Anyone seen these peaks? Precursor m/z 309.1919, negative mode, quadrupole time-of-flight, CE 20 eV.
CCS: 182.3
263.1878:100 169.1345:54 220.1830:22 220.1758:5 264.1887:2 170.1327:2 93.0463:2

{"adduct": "[M+HCOO]-", "formula": "C14H24N4O", "fragments": "263.1878 C14H23N4O-; 169.1345 C9H17N2O-", "neutral_losses": "CH2O2 (formic acid from the adduct) to 263.1878", "name": "3-[(3-methyl-1H-pyrazol-4-yl)methyl]-1-[(4-methylcyclohexyl)methyl]urea", "smiles": "[nH]1cc(CNC(=O)NCC2CCC(C)CC2)c(C)n1"}
